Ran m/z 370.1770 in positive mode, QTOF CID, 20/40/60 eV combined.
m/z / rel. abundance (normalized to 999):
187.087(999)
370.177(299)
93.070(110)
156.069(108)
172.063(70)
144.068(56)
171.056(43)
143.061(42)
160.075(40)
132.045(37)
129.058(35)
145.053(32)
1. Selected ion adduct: [M+H]+
2. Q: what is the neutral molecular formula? C20H23N3O4
3. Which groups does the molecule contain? carboxylic acid; amide; methoxy; benzene ring; pyrazole
4. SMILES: COc1ccc(-n2ccc(CNC(=O)C34CCC(C(=O)O)(CC3)C4)n2)cc1
